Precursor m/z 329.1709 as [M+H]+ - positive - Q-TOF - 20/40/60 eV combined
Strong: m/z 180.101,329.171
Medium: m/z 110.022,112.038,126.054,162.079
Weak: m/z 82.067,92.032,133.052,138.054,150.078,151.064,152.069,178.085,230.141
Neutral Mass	328.1623
Precursor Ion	C14H20F3N6+
Fragments	180.101 C8H13F3N+; 162.079 C7H8N5+; 126.054 C4H7F3N+
Formula	C14H19F3N6
Rdbe	7
Groups	tertiary amine, aniline nitrogen, piperidine, pyrazole, pyrimidine, trifluoromethyl
Smiles	Cn1ncc2c(NCC3CCN(CC(F)(F)F)CC3)ncnc21
